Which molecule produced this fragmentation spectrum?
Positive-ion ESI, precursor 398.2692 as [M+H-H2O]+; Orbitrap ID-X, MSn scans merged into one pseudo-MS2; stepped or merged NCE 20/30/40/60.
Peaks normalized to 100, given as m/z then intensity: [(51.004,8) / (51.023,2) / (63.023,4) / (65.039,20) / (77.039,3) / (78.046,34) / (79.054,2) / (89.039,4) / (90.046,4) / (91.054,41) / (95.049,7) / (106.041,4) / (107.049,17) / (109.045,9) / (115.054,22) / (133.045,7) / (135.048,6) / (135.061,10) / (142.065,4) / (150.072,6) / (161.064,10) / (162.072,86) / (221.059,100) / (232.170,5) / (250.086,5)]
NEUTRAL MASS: 415.2723
PRECURSOR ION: C25H36NO3+
DIAGNOSTIC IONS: 91.054 = benzyl/tropylium
FORMULA: C25H37NO4
RDBE: 8
GROUPS: phenol, alcohol, secondary amine, benzene ring
SMILES: C(CCCCNCC(O)c1ccc(O)c(CO)c1)COCCCCc1ccccc1
NAME: salmeterol
